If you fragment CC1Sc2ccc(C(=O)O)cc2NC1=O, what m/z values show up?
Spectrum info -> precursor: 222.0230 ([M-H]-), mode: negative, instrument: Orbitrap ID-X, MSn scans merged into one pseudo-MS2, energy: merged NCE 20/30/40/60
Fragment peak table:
41.9983	34
57.9755	30
83.9912	2
94.9959	6
118.0297	3
120.9989	3
122.0069	15
123.0147	5
124.0224	47
134.0068	49
140.0174	12
150.0380	10
160.0223	26
163.0094	22
178.0328	100
222.0224	6
